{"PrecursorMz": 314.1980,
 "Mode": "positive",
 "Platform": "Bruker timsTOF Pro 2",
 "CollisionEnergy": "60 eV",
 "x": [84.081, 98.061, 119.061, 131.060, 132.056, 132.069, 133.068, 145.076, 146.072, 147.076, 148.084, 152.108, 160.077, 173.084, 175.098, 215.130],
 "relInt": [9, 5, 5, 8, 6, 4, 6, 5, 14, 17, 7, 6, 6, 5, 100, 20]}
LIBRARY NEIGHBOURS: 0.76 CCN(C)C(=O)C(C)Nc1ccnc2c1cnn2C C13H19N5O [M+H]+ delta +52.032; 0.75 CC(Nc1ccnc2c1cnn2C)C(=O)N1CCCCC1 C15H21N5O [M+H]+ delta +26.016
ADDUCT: [M+H]+
FORMULA: C17H23N5O
FRAGMENTS: 215.130 C12H15N4+; 175.098 C9H11N4+; 146.072 C8H8N3+; 131.060 C8H7N2+; 84.081 C5H10N+
SMILES: Cc1nn(C)c2nccc(N3CCC(C(=O)N4CCCC4)C3)c12
NAME: 1-{1,3-dimethyl-1H-pyrazolo[3,4-b]pyridin-4-yl}-3-(pyrrolidine-1-carbonyl)pyrrolidine
